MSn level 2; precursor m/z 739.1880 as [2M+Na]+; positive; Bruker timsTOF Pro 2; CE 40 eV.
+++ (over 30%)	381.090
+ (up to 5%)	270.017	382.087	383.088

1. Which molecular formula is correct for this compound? C15H19FN2O5S
